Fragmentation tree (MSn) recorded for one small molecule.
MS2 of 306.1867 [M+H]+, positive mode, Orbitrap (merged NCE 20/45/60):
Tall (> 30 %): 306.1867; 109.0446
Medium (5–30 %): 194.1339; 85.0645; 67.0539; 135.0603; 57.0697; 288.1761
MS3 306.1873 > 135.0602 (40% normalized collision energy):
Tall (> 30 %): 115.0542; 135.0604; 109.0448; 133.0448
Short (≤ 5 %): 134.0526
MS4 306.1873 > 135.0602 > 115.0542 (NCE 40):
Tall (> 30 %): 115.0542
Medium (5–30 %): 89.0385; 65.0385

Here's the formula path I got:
C18H25FNO2+ -(C9H17NO2)-> C9H8F+ -(FH)-> C9H7+
Elemental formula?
C18H24FNO2
Tentative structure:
O=C(C1CCOCC1)N1CCCCC(c2ccc(F)cc2)C1
